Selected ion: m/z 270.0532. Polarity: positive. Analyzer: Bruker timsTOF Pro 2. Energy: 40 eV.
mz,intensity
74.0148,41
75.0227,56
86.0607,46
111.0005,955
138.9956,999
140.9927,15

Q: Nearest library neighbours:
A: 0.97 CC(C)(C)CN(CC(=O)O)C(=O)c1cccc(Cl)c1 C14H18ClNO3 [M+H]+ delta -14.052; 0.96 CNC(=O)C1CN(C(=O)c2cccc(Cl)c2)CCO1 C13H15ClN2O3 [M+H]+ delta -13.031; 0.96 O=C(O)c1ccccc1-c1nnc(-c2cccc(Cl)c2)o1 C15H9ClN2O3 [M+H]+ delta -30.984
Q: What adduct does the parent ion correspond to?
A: [M+H]+
Q: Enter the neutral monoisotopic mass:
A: 269.0455
Q: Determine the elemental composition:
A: C12H12ClNO4
Q: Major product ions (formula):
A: 138.9956 C7H4ClO+, 111.0005 C6H4Cl+, 75.0227 C6H3+
Q: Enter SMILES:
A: O=C(O)C1COCCN1C(=O)c1cccc(Cl)c1
